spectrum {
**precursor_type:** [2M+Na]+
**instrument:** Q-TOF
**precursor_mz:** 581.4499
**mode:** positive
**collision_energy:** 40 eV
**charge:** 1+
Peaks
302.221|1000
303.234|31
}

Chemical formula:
C16H29N3O
Give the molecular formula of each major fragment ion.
302.221 C16H29N3NaO+
